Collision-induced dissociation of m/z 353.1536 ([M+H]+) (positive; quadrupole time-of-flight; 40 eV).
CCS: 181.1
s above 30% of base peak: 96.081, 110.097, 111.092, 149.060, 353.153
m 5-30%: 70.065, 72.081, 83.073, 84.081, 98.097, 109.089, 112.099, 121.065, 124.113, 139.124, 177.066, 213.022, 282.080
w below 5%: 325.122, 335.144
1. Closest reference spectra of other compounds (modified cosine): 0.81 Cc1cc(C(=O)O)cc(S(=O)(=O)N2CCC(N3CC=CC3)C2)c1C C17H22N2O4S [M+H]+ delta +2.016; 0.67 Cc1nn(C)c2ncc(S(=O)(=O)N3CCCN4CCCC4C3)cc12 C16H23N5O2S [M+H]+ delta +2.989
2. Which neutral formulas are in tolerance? C17H24N2O4S (+1.8 ppm), C17H21FN2O5 (+8.2 ppm), C13H26FN4O2PS (-9.9 ppm); 70 CHNOPSFCl formulas within 10 ppm
3. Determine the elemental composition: C17H24N2O4S
4. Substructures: carboxylic acid; tertiary amine; sulfonamide; benzene ring; pyrrolidine
5. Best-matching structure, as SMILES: Cc1cc(C(=O)O)cc(S(=O)(=O)N2CCC(N3CCCC3)C2)c1C
6. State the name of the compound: 3-{[1,3'-bipyrrolidine]-1'-sulfonyl}-4,5-dimethylbenzoic acid
